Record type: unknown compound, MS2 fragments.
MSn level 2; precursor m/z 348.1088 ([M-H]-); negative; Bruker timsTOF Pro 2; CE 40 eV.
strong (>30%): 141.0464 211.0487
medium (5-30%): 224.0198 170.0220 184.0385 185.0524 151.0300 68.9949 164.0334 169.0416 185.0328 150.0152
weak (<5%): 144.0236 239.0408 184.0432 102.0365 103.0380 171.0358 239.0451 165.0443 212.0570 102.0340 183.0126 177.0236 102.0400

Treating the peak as [M-H]- leaves a neutral of 348.1088 + 1.0073 = 349.1161 Da.
Got 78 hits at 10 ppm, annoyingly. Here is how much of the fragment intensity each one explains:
C12H16N9O2P -1.1 ppm, 96%
C13H16ClN9O -1.6 ppm, 94%
C14H19F3N3O2P -1.8 ppm, 95%
C16H14F3N5O +3.0 ppm, 100%
C18H20FNO3S +3.7 ppm, 93%
Under C16H14F3N5O, m/z 68.9949 reads as CF3-; under C12H16N9O2P it has no valid formula.
The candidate C16H14F3N5O wins on explained fragment intensity; error +3.0 ppm, RDBE 11.
Which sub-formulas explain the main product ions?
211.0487 C10H6F3N2-, loss of C6H7N3O
185.0524 C11H6FN2-, loss of C5H7F2N3O
185.0328 C8H4F3N2-, loss of C8H9N3O
184.0385 C9H5F3N-, loss of C7H8N4O
170.0220 C8H3F3N-, loss of C8H10N4O
169.0416 C10H5N2O-, loss of C6H8F3N3
151.0300 C10H3N2-, loss of C6H10F3N3O
141.0464 C9H5N2-, loss of C7H8F3N3O
68.9949 CF3-, loss of C15H13N5O
Bond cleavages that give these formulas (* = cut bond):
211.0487 *CC(*)Nc1ccc(C(F)(F)F)c(C#N)c1
185.0328 *Nc1ccc(C(F)(F)F)c(C#N)c1
170.0220 *c1ccc(C(F)(F)F)c(C#N)c1
68.9949 *C(F)(F)F
In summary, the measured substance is Cn1cc(N2CCC(Nc3ccc(C(F)(F)F)c(C#N)c3)C2=O)cn1, of composition C16H14F3N5O.
